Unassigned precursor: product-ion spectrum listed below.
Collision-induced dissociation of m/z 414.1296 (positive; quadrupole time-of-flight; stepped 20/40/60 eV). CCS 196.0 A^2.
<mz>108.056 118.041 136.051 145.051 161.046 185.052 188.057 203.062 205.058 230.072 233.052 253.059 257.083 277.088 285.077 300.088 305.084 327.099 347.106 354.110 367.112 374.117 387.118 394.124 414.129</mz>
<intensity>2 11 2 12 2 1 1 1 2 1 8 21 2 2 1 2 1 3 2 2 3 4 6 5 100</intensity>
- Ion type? [M+H]+
- Identify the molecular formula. C19H14F3N7O
- Structure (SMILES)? Cc1cccc(-n2ncc(C(=O)Nc3ccc(-n4nccn4)nc3)c2C(F)(F)F)c1
- Any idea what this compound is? 1-(3-methylphenyl)-N-[6-(2H-1,2,3-triazol-2-yl)pyridin-3-yl]-5-(trifluoromethyl)-1H-pyrazole-4-carboxamide
